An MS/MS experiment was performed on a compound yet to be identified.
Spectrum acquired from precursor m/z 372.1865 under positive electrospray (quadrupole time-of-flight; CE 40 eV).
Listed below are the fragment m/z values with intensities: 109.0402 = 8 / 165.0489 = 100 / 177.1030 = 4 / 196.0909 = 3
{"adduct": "[M+H]+", "precursor_ion": "C19H26N5OS+", "formula": "C19H25N5OS", "rdbe": "10", "groups": "amide, imidazole, pyrazole, thiazole", "smiles": "Cc1cn2c(CN(C)C(=O)c3cc(C)n(C(C)C4CC4)n3)c(C)nc2s1"}
